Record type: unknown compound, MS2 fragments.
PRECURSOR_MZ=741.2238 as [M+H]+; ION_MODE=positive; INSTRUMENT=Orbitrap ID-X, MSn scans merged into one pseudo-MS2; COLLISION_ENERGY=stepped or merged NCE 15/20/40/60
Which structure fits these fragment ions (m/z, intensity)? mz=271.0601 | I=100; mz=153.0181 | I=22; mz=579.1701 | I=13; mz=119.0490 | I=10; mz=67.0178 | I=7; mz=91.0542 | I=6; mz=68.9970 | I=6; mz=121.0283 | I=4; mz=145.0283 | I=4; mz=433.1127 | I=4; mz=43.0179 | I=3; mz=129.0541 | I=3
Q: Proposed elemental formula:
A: C33H40O19
Q: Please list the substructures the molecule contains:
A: phenol, alcohol, glycoside, benzene ring
Q: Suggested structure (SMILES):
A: CC1OC(OC2C(Oc3cc(O)c4c(=O)cc(-c5ccc(O)cc5)oc4c3)OC(COC3OC(CO)C(O)C(O)C3O)C(O)C2O)C(O)C(O)C1O
